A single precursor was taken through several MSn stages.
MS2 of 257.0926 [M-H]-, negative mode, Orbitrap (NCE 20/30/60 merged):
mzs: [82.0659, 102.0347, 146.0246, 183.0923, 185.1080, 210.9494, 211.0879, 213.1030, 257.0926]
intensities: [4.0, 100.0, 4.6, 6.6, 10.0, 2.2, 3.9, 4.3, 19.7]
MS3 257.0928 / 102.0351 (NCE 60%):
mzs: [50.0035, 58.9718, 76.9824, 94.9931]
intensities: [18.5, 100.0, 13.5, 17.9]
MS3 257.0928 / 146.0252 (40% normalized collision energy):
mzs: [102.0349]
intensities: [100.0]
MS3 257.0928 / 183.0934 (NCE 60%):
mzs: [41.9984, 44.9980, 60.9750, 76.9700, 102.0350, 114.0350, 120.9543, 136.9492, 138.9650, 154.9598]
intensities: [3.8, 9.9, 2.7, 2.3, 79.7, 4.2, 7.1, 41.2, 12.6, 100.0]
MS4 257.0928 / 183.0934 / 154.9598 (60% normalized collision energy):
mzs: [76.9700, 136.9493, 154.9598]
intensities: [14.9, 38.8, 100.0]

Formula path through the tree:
C14H13N2O3-, minus C7H9NO3 gives C7H4N-
C14H13N2O3-, minus C6H9NO gives C8H4NO2-
C14H13N2O3-, minus C2H2O3 gives C12H11N2-
Q: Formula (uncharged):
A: C14H14N2O3
Q: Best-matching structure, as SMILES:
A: N#Cc1ccc(C(=O)N2CCCCC2C(=O)O)cc1
